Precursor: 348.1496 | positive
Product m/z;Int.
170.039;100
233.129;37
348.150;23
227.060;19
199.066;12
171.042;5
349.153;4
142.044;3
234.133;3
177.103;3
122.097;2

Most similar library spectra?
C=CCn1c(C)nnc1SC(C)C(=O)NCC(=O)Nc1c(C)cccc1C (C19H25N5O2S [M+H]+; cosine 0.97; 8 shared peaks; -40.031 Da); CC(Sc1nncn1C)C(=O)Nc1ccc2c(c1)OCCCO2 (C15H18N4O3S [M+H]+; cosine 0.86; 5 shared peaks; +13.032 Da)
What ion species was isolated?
[M+H]+
Neutral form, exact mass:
347.1416
Which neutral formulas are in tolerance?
C16H21N5O2S (+2.1 ppm), C15H23ClFN3O3 (+3.2 ppm), C17H22N3O3P (+7.0 ppm), C13H22F5N3S (-9.0 ppm); 65 CHNOPSFCl formulas within 10 ppm
Determine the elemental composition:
C16H21N5O2S
MS2 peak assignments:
233.129 C13H17N2O2+; 199.066 C7H11N4OS+; 170.039 C6H8N3OS+
Groups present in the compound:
amide; thioether; benzene ring
Canonical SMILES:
Cc1cccc(C)c1NC(=O)CNC(=O)C(C)Sc1nncn1C
Which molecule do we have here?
N-{[(2,6-dimethylphenyl)carbamoyl]methyl}-2-[(4-methyl-4H-1,2,4-triazol-3-yl)sulfanyl]propanamide
MS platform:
Bruker timsTOF Pro 2
Which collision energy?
20 eV
Collision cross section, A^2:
181.0
